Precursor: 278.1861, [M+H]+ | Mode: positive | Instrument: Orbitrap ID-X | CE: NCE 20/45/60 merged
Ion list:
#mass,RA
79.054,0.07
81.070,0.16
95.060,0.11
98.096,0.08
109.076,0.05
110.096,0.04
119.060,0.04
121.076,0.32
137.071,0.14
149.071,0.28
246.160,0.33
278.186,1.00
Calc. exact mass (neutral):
277.1790
Precursor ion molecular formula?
C15H24N3O2+
Top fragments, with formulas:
246.160 C14H20N3O+, 149.071 C8H9N2O+, 137.071 C7H9N2O+, 121.076 C7H9N2+, 81.070 C6H9+
What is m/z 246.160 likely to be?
C14H20N3O+
Which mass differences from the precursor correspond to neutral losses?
CH4O (methanol) to 246.160
So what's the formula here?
C15H23N3O2
What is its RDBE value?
6
Can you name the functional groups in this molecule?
amide, methoxy, imidazole
Annotated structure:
COC1(CNC(=O)C2CCc3nccn3C2)CCCC1
